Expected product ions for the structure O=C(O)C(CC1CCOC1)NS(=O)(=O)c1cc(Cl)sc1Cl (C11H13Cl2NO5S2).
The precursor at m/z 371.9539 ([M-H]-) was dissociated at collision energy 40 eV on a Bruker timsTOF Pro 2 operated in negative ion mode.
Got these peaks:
93.976 4
114.942 100 C4ClS-
150.917 7 C4HCl2S-
193.915 10 C4HClNO2S2-
214.883 3
229.891 17 C4H2Cl2NO2S2-
Ion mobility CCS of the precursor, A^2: 173.0
